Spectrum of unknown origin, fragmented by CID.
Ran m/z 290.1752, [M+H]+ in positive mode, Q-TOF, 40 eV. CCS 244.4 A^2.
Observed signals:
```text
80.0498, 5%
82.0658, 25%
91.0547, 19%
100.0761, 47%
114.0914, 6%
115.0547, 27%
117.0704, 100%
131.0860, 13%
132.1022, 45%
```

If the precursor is [M+H]+, then M = 290.1752 - 1.0073 = 289.1679 Da.
Considering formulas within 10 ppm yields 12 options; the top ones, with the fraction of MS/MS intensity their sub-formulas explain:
C17H23NO3 +0.4 ppm, 100%
C11H24N5O2P +4.0 ppm, 51%
C15H20FN5 -8.1 ppm, 66%
C13H19N7O +9.7 ppm, 84%
Record: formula C17H23NO3; mass accuracy +0.4 ppm; RDBE 7; chosen by fragment support.
The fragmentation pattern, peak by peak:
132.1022 C6H14NO2+, loss of C11H10O
131.0860 C10H11+, loss of C7H13NO3
117.0704 C9H9+, loss of C8H15NO3
115.0547 C9H7+, loss of C8H17NO3
114.0914 C6H12NO+, loss of C11H12O2
100.0761 C5H10NO+, loss of C12H14O2
91.0547 C7H7+, loss of C10H17NO3; benzyl/tropylium
82.0658 C5H8N+, loss of C12H16O3
80.0498 C5H6N+, loss of C12H18O3
Cleaved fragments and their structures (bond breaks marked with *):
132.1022 *N1CC(OC)CC1CO
131.0860 *CCC=Cc1ccccc1
117.0704 *CC=Cc1ccccc1
115.0547 *CC=Cc1ccccc1
Formula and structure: C17H23NO3; COC1CC(CO)N(C(=O)CCC=Cc2ccccc2)C1
